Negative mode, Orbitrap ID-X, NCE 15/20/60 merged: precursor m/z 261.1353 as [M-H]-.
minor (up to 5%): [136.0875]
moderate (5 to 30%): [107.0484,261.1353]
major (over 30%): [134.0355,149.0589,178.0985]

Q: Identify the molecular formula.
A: C13H18N4O2
Q: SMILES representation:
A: CCN(C(C)=O)c1ccc(NC(=O)NC2CC2)cn1
